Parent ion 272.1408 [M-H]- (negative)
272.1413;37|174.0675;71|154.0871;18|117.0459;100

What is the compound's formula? C15H19N3O2. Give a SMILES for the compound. CC(C)CCC(=O)NCC(=O)Nc1ccc(C#N)cc1. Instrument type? Bruker timsTOF Pro 2. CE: 20 eV. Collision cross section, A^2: 173.0.
